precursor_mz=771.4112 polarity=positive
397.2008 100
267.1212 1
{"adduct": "[2M+Na]+", "formula": "C23H26N4O", "fragments": "397.2008 C23H26N4NaO+", "smiles": "CCCN(C(=O)c1nc(C)n(-c2ccccc2)n1)C1CCc2ccccc2C1", "instrument": "Bruker timsTOF Pro 2", "collision_energy": "60 eV", "ccs": "289.2"}
